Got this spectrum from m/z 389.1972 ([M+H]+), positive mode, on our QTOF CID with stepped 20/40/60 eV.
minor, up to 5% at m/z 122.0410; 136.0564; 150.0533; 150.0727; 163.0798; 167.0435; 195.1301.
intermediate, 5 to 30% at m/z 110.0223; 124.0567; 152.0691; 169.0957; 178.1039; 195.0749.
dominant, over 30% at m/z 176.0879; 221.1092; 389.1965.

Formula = C18H24F4N4O
Groups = tertiary amine, aniline nitrogen, urea, benzene ring, pyrrolidine, trifluoromethyl, aryl fluoride
Smiles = N1(CC(F)(F)F)CCC(NC(=O)NCC2CCN(c3ccc(F)cc3)C2)C1
